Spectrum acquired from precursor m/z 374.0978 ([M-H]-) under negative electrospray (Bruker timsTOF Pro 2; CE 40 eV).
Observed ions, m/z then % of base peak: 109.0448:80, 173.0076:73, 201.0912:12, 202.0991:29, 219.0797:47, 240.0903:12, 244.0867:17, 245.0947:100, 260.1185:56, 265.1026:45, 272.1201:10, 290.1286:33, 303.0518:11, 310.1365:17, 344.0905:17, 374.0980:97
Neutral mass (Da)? 375.1053
Major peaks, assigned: 344.0905 C17H15FN3O2S-, 202.0991 C11H12N3O-, 173.0076 C7H6FO2S-
Which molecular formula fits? C18H18FN3O3S
Structural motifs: aniline nitrogen, sulfonamide, benzene ring, imidazole, aryl fluoride
Propose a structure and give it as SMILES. O=S(=O)(Nc1ccc2[nH]c(C3CCCO3)nc2c1)c1c(C)cccc1F
